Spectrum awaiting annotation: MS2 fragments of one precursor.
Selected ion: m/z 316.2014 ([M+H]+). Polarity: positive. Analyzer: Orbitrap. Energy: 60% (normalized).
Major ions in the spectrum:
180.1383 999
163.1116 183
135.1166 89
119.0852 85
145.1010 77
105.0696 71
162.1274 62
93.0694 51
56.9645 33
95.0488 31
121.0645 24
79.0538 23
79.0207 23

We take [M+H]+, so the intact neutral weighs 316.2014 - 1.0073 = 315.1941 Da.
Mass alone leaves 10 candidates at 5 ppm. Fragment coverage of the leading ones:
C8H23F2N9O2 -0.5 ppm, 85%
C18H25N3O2 -1.8 ppm, 97%
C9H27FN7O2P -2.1 ppm, 80%
C10H27ClFN7O -2.7 ppm, 71%
C11H22FN9O +3.1 ppm, 97%
Result: C18H25N3O2 (-1.8 ppm, RDBE 8). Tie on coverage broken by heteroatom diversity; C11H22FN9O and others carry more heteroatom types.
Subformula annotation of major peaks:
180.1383 C11H18NO+, loss of C7H8N2O
163.1116 C11H15O+, loss of C7H11N3O
145.1010 C11H13+, loss of C7H13N3O2
135.1166 C10H15+, loss of C8H11N3O2
119.0852 C9H11+, loss of C9H15N3O2
Fragment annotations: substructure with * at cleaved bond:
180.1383 *C(N)C12CC3CC(CC(O)(C3)C1)C2
163.1116 *C(*)C12CC3CC(CC(O)(C3)C1)C2
135.1166 *C12CC3CC(C1)CC(*)(C3)C2
Matched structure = Saxagliptin, C18H25N3O2, C1C2CC3CC1(O)CC(C(N)C(=O)N1C(C#N)CC4CC41)(C2)C3
Which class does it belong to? Carboxylic acids and derivatives / Amino acids, peptides, and analogues
